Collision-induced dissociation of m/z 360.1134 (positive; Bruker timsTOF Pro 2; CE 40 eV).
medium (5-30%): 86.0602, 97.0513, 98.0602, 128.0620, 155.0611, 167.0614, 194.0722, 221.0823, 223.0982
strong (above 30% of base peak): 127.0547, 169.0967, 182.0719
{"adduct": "[M+H]+", "formula": "C16H17N5O3S", "smiles": "CN(C)C(=O)Cn1cnc(NS(=O)(=O)c2cccc3ccccc23)n1"}
